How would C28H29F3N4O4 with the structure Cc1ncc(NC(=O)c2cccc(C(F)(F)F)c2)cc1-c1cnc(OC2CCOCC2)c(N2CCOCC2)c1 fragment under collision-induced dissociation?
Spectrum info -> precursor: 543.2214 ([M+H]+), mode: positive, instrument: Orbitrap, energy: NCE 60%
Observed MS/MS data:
{"mzs": [115.086,155.030,173.021,288.135,317.090,401.124,459.164],
 "intensities": [0.05,0.05,0.52,0.41,0.10,0.07,1.00],
 "ion": ["","C8H5F2O+","C8H4F3O+","","","","C23H22F3N4O3+"]}
